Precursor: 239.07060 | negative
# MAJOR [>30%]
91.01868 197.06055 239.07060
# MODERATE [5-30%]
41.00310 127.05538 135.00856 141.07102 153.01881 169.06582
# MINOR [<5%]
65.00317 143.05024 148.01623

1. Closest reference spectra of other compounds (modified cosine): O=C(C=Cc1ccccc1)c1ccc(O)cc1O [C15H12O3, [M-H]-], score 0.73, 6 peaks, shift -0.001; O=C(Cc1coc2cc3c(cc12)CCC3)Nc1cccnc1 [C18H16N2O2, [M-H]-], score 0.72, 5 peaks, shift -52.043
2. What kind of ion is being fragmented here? [M-H]-
3. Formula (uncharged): C15H12O3
4. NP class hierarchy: Shikimates and Phenylpropanoids / Flavonoids / Flavanones
5. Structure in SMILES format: O=C1CC(c2ccccc2)Oc2cc(O)ccc21
6. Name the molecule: 7-hydroxyflavanone
7. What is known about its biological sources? Virola surinamensis, Zuccagnia punctata, Muntingia calabura and 2 more
8. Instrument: Orbitrap ID-X, MSn scans merged into one pseudo-MS2
9. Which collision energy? stepped or merged NCE 20/40/45/60
